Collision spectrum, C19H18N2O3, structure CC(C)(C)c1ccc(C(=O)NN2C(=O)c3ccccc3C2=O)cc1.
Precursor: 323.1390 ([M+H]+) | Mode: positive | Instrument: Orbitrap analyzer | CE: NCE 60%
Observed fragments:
55.054 2
91.054 13
105.070 15
118.077 8
131.085 2
133.101 2
146.072 24
150.067 2
151.112 2
161.096 100
